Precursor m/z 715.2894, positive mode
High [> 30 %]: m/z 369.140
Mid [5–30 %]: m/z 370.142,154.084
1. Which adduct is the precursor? [2M+Na]+
2. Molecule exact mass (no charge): 346.1504
3. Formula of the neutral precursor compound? C16H21F3N2O3
4. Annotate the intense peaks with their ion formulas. 154.084 C6H13NNaO2+
5. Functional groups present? methoxy, urea, benzene ring, morpholine, trifluoromethyl
6. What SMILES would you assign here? C(C)(NC(=O)N1CCOC(COC)C1)c1ccccc1C(F)(F)F
7. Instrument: Bruker timsTOF Pro 2
8. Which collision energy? 60 eV
9. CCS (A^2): 247.5
